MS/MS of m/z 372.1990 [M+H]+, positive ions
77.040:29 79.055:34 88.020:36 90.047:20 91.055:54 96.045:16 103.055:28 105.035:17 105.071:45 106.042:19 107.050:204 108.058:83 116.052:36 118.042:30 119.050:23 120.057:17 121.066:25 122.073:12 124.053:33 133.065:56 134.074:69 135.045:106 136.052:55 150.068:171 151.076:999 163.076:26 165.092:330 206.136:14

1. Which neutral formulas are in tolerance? C19H27F2NO4 (+2.4 ppm), C19H30FNO3S (-3.6 ppm), C13H26N9O2P (-8.0 ppm), C16H27FN5O2P (+8.3 ppm), C25H25NO2 (+8.6 ppm); 52 CHNOPSFCl formulas within 10 ppm
2. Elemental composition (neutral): C19H27F2NO4
3. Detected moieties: amide; methoxy; benzene ring; pyrrolidine
4. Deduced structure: CCC(CC)(C(=O)N1CCC(OC(F)F)C1)c1ccc(OC)c(OC)c1
5. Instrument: Bruker timsTOF Pro 2
6. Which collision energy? 60 eV
7. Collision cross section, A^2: 184.2
